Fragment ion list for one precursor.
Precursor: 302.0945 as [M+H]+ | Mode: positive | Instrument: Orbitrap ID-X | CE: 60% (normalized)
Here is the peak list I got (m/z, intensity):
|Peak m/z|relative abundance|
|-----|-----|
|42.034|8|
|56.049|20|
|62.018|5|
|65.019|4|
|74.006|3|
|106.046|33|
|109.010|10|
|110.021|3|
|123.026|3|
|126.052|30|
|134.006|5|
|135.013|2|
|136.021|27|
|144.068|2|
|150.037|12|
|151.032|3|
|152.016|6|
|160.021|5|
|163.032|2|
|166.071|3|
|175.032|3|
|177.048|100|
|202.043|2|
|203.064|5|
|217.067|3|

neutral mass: 301.0861
formula: C13H14F3N3S
rdbe: 7
groups: tertiary amine, benzene ring, piperazine, trifluoromethyl
smiles: FC(F)(F)CN1CCN(c2nsc3ccccc23)CC1
name: 3-[4-(2,2,2-trifluoroethyl)piperazin-1-yl]-1,2-benzothiazole
